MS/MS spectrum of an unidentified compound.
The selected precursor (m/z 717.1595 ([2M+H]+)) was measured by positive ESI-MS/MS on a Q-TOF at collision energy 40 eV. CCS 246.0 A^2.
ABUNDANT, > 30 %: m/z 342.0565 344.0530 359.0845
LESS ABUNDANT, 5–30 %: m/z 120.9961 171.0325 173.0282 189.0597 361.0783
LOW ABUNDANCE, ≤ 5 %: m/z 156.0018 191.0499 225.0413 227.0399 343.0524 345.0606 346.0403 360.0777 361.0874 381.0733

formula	C15H19ClN2O4S
smiles	C1CCC(S(=O)(=O)CCC(=O)Nc2ccc(Cl)c(C(N)=O)c2)C1
